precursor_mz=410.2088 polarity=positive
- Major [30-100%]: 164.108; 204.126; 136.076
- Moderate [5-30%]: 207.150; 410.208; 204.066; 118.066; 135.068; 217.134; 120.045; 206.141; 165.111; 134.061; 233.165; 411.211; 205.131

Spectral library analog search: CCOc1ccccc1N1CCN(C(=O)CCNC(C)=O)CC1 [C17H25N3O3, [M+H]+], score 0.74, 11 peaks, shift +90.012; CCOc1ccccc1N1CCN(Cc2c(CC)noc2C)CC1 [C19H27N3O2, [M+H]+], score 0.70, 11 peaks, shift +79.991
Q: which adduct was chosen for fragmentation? [M+H]+
Monoisotopic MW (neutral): 409.2002
Top-ranked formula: C23H27N3O4
Exercise: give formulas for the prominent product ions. 217.134 C13H17N2O+, 207.150 C12H19N2O+, 204.126 C12H16N2O+, 204.066 C11H10NO3+, 164.108 C10H14NO+, 136.076 C8H10NO+, 135.068 C8H9NO+, 118.066 C8H8N+
Resolved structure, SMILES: CCOc1ccccc1N1CCN(C2CC(=O)N(c3ccccc3OC)C2=O)CC1
MS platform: Bruker timsTOF Pro 2
Energy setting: 40 eV
CCS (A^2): 195.7
